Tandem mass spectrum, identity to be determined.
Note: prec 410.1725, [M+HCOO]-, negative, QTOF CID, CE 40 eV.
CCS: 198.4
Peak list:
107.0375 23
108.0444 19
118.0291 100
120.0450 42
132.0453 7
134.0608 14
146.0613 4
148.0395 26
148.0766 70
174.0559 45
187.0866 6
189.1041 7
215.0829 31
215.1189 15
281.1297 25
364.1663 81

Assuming [M+HCOO]-, what neutral mass results? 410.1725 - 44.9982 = 365.1743 Da.
Formula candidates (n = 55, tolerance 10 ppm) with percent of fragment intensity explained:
C14H23N9OS -0.9 ppm, 100%
C21H23N3O3 +1.0 ppm, 100%
C19H25F2N3S +1.6 ppm, 100%
C19H20FN7 -5.8 ppm, 100%
Both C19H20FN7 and C21H23N3O3 rationalize the MS/MS pattern to the same extent, and the correct formula is C21H23N3O3 (+1.0 ppm, RDBE 12).
What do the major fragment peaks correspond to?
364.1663 C21H22N3O3-, loss of formic acid from the adduct (CH2O2)
215.0829 C12H11N2O2-, loss of C10H13NO3
174.0559 C10H8NO2-, loss of C12H16N2O3
148.0766 C9H10NO-, loss of C13H14N2O4
148.0395 C8H6NO2-, loss of C14H18N2O3
120.0450 C7H6NO-, loss of C15H18N2O4
118.0291 C7H4NO-, loss of C15H20N2O4
Rough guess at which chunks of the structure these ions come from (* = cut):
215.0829 *C(=O)NCc1cccc(C(=O)NC2CC2)c1
174.0559 *C(=O)CN1CCOc2ccccc21
148.0766 *CN1CCOc2ccccc21
120.0450 *NC(=O)c1cccc(*)c1
All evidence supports C21H23N3O3 with the connectivity O=C(CN1CCOc2ccccc21)NCc1cccc(C(=O)NC2CC2)c1.
